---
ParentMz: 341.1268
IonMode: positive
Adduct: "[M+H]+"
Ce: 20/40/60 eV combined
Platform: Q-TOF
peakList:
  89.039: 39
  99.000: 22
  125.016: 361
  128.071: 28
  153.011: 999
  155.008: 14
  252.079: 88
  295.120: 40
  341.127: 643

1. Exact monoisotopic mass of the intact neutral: 340.1190
2. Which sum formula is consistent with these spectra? C16H21ClN2O4
3. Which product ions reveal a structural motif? 125.016 = chlorobenzyl
4. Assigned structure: Cc1cc(Cl)ccc1C(=O)N1CCOC(CN(C)CC(=O)O)C1
